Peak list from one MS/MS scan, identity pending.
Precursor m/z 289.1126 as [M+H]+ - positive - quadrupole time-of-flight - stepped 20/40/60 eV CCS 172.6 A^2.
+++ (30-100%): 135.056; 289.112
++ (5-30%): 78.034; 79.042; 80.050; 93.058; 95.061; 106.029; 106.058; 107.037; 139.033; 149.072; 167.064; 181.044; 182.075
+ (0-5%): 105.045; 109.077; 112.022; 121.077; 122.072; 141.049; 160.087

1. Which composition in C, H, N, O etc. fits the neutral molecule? C14H16N4OS
2. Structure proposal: Cn1cc(C2CSCCN2C(=O)c2ccncc2)cn1
